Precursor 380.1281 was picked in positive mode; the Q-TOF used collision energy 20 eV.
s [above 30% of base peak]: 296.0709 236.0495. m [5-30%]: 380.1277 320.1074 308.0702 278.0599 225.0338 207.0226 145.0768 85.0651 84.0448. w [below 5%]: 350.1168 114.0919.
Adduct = [M+H]+
Formula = C17H21N3O5S
Smiles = O=C(O)CCN(C1CCOCC1)S(=O)(=O)c1cnn(-c2ccccc2)c1
